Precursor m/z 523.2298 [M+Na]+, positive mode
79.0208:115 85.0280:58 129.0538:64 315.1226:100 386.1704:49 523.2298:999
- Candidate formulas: C28H36O8 (-0.9 ppm), C21H38F6O4S (+2.2 ppm), C23H40Cl2F2N2O3 (+4.3 ppm); 118 CHNOPSFCl formulas within 5 ppm
- Suggest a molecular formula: C28H36O8
- NPClassifier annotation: Shikimates and Phenylpropanoids / Lignans
- Notes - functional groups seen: ester; alcohol; methoxy; benzene ring
- Structure, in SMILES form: CC=C(C)C(=O)Oc1c(OC)c(OC)cc2c1-c1c(cc(OC)c(OC)c1OC)CC(C)(O)C(C)C2
- Organism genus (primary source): Schisandra
- Instrument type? Orbitrap ID-X
- Which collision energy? merged NCE 20/45/60
